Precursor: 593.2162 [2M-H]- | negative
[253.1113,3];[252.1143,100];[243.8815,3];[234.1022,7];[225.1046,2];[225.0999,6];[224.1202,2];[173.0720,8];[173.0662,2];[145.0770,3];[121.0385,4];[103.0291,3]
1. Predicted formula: C16H15N3O3
2. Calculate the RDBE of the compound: 11
3. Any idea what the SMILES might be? Cc1ccnc(NC(=O)c2cccc(C(=O)O)n2)c1C1CC1
4. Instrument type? Bruker timsTOF Pro 2
5. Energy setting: 60 eV
6. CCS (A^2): 243.9
